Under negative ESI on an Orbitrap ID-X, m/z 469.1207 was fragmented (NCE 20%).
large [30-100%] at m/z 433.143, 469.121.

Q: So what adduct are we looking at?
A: [M+Cl]-
Q: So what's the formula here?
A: C21H24ClFN4O3
Q: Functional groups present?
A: amide, tertiary amine, urea, benzene ring, piperazine, aryl fluoride, aryl chloride
Q: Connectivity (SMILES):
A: CC1CN(Cc2ccc(F)cc2)CCN1C(=O)COc1ccc(Cl)cc1NC(N)=O
